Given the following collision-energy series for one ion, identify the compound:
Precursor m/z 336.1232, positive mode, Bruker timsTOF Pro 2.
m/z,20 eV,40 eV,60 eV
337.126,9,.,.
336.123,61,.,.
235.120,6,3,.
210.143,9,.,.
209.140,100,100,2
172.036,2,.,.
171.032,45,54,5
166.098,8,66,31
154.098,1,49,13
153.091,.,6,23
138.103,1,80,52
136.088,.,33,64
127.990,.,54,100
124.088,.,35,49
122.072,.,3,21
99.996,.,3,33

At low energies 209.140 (C10H17N4O+) dominates the spectrum; 127.990 (C5H3ClNO+) does so at high energies.
1. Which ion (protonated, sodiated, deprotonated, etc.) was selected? [M+H]+
2. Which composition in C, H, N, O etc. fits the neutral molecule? C15H18ClN5O2
3. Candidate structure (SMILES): c1cnc(N(C)C)nc1C1CN(C(=O)c2cc(Cl)c[nH]2)CCO1
